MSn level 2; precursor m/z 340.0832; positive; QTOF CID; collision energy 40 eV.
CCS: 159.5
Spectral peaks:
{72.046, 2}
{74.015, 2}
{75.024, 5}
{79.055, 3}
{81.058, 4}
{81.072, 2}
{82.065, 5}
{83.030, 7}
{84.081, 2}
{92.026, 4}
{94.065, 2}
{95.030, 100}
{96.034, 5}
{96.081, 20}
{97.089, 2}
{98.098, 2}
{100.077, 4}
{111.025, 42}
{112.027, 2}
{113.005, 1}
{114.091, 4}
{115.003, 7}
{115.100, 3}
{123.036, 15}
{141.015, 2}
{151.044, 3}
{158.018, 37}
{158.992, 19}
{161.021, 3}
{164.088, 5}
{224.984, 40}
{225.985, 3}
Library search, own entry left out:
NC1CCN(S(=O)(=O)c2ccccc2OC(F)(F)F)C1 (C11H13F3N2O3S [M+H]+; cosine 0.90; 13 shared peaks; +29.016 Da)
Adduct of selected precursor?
[M+H]+
Neutral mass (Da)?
339.0752
Deduce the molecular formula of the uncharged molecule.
C13H16F3NO4S
Annotate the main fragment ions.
224.984 C7H4F3O3S+, 123.036 C3H9NO2S+, 96.081 C6H10N+
Substructures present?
alcohol, sulfonamide, benzene ring, pyrrolidine, trifluoromethyl
Any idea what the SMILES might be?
CC1CN(S(=O)(=O)c2ccccc2OC(F)(F)F)CC1CO
